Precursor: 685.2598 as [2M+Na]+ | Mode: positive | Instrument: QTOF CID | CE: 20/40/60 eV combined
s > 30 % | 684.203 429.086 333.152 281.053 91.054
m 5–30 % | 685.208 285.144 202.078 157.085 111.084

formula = C17H21N3O2S
smiles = CC1CCN(S(=O)(=O)c2cnc(-c3ccccc3)nc2)C(C)C1
